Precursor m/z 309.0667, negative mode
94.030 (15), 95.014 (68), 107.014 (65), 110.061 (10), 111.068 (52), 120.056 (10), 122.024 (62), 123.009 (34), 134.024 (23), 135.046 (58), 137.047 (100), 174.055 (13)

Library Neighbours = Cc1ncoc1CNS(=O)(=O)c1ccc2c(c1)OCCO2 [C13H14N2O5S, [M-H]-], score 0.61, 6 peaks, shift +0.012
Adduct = [M-H]-
Neutral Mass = 310.0736
Formula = C12H14N4O4S
Precursor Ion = C12H13N4O4S-
Groups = sulfonamide, benzene ring
Smiles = CCc1n[nH]c(NS(=O)(=O)c2ccc3c(c2)OCCO3)n1
Name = N-(3-ethyl-1H-1,2,4-triazol-5-yl)-2,3-dihydro-1,4-benzodioxine-6-sulfonamide
Instrument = Bruker timsTOF Pro 2
Collision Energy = 60 eV
Ccs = 171.6
